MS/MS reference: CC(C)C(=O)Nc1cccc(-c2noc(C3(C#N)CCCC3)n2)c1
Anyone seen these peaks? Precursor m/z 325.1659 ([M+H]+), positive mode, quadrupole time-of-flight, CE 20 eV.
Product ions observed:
MAJOR | 255.1247 [C14H15N4O+]	325.1665 [C18H21N4O2+]	94.0656 [C6H8N+]
MODERATE | 204.1138 [C11H14N3O+]	186.1029 [C11H12N3+]	160.0513 [C8H6N3O+]	213.1032 [C13H13N2O+]
MINOR | 230.0931 [C12H12N3O2+]	67.0548 [C5H7+]	307.1570 [C18H19N4O+]
